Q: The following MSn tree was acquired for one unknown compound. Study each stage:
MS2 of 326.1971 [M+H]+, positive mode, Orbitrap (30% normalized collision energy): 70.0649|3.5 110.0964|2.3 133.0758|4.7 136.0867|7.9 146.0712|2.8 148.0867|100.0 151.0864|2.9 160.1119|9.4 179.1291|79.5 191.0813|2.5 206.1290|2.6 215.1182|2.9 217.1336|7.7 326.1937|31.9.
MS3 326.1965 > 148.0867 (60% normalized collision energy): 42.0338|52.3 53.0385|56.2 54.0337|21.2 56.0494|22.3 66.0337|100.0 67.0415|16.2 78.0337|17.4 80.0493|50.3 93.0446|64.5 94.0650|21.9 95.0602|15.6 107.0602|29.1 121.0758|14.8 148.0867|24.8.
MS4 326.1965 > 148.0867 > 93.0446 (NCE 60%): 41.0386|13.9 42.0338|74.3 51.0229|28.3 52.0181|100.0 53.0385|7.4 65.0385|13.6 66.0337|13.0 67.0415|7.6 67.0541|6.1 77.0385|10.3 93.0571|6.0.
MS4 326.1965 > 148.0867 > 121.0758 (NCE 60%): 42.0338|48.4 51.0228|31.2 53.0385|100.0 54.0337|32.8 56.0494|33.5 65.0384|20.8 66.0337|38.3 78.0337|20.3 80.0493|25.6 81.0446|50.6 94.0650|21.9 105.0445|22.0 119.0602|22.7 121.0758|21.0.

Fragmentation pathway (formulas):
C18H24N5O+ -(C10H14N2O)-> C8H10N3+ -(C3H5N)-> C5H5N2+
C18H24N5O+ -(C10H14N2O)-> C8H10N3+ -(CHN)-> C7H9N2+
- Formula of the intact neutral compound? C18H23N5O
- Structure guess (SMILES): Cc1cc(C)cc(NC(=O)N(C)C2CN(c3ccc(C)nn3)C2)c1
